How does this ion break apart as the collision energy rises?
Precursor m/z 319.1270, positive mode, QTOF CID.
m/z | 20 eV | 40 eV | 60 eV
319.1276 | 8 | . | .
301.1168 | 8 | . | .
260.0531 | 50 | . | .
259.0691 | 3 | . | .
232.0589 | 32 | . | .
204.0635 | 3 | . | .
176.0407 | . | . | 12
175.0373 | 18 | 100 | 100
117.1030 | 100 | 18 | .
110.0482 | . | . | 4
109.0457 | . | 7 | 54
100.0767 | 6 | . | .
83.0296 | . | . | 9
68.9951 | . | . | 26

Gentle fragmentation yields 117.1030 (C5H13N2O+) as the main ion, while stronger fragmentation makes 175.0373 (C8H6F3O+) the main ion.
adduct: [M+H]+
fragments: 260.0531 C11H9F3NO3+; 232.0589 C10H9F3NO2+; 175.0373 C8H6F3O+; 117.1030 C5H13N2O+; 68.9951 CF3+
formula: C14H17F3N2O3
name: N-(propan-2-yl)-2-{2-[4-(trifluoromethoxy)phenyl]acetamido}acetamide
smiles: C(=O)(CNC(=O)Cc1ccc(OC(F)(F)F)cc1)NC(C)C
